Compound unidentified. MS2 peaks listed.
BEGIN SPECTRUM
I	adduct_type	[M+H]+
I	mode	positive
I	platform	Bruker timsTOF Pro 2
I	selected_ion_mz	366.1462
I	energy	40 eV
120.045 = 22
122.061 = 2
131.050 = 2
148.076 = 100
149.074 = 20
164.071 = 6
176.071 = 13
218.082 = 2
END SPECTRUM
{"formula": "C20H19N3O4", "smiles": "COc1ccccc1-c1noc(CCN2C(=O)C(C)Oc3ccccc32)n1", "name": "4-{2-[3-(2-methoxyphenyl)-1,2,4-oxadiazol-5-yl]ethyl}-2-methyl-3,4-dihydro-2H-1,4-benzoxazin-3-one"}
